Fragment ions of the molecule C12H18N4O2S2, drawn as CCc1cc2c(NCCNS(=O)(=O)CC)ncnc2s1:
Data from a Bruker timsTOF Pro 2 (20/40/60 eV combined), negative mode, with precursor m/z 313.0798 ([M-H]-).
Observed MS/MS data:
mz,intensity,formula
313.0802,999,C12H17N4O2S2-
178.0449,825,C8H8N3S-
108.0130,814,C2H6NO2S-
221.0871,617,C10H13N4S-
79.9819,402,H2NO2S-
163.0219,355,
162.0133,219,C7H4N3S-
78.9738,170,HNO2S-
124.0226,26,
192.0602,21,C9H10N3S-
CCS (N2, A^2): 173.1
